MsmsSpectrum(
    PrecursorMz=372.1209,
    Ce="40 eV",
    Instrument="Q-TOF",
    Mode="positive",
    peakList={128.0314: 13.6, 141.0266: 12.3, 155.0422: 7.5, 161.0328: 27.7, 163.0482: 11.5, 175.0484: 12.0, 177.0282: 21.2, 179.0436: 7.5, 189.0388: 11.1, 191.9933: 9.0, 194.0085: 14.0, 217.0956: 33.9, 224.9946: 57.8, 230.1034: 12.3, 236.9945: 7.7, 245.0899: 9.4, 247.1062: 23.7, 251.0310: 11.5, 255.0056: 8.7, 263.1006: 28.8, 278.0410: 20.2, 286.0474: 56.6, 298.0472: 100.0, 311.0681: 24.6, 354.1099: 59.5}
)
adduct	[M+H]+
neutral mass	371.1127
formula	C13H20F3N3O4S
precursor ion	C13H21F3N3O4S+
fragments	354.1099 C13H19F3N3O3S+, 298.0472 C9H11F3N3O3S+, 224.9946 C6H4F3N2O2S+
smiles	CC(C)(CO)CNc1ncc(S(=O)(=O)NCCO)cc1C(F)(F)F
name	6-[(3-hydroxy-2,2-dimethylpropyl)amino]-N-(2-hydroxyethyl)-5-(trifluoromethyl)pyridine-3-sulfonamide
